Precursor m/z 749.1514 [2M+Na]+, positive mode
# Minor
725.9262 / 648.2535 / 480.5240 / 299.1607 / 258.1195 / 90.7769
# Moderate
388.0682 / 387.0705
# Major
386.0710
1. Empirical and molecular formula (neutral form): C17H18ClN3O2S
2. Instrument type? Bruker timsTOF Pro 2
3. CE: 40 eV
4. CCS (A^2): 248.9
